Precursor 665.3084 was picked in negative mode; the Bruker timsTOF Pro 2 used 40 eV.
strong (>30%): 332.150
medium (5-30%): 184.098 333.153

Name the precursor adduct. [2M-H]-
Based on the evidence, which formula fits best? C18H23NO5
Determine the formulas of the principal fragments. 332.150 C18H22NO5-; 184.098 C9H14NO3-
SMILES: O=C(COCCc1ccccc1)N1CC2COCCC2(C(=O)O)C1
